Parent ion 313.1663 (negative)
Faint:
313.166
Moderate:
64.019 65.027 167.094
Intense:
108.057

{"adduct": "[M-H]-", "neutral_mass": "314.1743", "formula": "C17H22N4O2", "smiles": "Cc1nc(C2COCC2NC(=O)Cc2ccc(C)c(C)c2)n[nH]1", "instrument": "Orbitrap ID-X, MSn scans merged into one pseudo-MS2", "collision_energy": "merged NCE 20/30/40/60"}
